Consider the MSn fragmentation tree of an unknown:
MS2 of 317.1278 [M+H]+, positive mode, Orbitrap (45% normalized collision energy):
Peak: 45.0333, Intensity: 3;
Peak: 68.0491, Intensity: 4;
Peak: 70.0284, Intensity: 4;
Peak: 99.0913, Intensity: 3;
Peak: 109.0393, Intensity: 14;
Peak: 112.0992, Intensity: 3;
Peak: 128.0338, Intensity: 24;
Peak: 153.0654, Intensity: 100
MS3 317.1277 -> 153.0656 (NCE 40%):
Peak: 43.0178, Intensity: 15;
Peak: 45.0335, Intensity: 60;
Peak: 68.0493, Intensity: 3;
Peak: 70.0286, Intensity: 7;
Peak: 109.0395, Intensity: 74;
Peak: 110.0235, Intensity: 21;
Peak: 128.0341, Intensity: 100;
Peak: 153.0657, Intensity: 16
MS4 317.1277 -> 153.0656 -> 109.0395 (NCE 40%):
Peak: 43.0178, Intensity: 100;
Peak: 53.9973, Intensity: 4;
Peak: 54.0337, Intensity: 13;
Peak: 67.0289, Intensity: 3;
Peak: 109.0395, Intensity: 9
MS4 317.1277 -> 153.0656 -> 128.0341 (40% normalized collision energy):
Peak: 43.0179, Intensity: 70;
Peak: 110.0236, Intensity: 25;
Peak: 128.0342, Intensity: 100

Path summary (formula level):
C12H21N4O4S+ -(C5H12N2O2S)-> C7H9N2O2+ -(C2H4O)-> C5H5N2O+
Formula: C12H20N4O4S
Smiles: c1(C)cc(C(=O)NCCN2CCN(S(C)(=O)=O)CC2)no1
